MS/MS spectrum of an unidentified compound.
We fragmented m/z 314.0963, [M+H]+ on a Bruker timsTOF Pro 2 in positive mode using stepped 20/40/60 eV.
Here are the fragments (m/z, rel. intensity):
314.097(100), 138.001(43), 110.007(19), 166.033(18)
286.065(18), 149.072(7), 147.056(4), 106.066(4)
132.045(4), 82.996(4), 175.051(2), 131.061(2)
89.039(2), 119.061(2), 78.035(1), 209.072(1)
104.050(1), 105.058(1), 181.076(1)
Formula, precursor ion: C16H16N3O2S+
Give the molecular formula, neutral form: C16H15N3O2S
How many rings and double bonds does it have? 11
Q: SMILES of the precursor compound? CCSc1ccc(C(=O)Nc2ccc3c(c2)C(=O)NC3)cn1
